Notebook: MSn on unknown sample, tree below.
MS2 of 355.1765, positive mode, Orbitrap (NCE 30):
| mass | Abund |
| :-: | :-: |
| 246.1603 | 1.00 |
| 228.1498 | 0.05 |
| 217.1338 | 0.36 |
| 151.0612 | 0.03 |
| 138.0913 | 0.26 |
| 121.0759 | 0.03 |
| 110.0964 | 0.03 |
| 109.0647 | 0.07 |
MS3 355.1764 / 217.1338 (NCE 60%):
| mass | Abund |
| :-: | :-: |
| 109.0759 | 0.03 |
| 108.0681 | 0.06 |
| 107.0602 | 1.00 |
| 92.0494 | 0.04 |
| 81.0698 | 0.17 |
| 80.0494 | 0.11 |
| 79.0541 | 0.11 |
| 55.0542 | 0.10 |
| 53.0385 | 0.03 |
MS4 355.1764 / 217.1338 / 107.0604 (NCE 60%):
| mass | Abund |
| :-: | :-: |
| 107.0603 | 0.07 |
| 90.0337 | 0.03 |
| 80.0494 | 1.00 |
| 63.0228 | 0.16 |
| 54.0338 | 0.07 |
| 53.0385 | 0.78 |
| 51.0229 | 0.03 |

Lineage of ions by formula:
C19H23N4O3+, minus C6H6N2O2 gives C13H17N2O+, minus C7H10O gives C6H7N2+
1. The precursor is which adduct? [M+H]+
2. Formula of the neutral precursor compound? C19H22N4O3
3. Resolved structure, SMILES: Cc1oncc1C(=O)Nc1ccc(NC(=O)C2CC23CCNCC3)cc1
